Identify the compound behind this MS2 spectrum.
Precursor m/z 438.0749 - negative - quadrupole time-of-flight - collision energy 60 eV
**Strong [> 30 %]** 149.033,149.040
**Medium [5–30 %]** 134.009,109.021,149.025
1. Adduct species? [M+HCOO]-
2. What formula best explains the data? C15H15F4N3O3S
3. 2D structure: Cn1cc(S(=O)(=O)N2CCOCC2c2ccc(F)cc2)c(C(F)(F)F)n1
